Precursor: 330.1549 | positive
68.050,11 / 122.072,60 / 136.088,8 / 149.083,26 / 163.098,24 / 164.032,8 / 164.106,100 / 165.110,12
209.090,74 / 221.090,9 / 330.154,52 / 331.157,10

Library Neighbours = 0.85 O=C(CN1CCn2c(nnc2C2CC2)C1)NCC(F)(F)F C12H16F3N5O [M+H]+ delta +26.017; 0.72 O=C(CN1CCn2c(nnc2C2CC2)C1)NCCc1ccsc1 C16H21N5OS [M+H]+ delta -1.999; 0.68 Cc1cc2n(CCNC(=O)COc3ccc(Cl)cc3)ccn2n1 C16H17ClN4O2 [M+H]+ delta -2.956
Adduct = [M+H]+
Formula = C14H18F3N5O
Smiles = n12c(nnc1C1CC1)CN(C1CCN(CC(F)(F)F)C1=O)CC2
Instrument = Bruker timsTOF Pro 2
Collision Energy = 40 eV
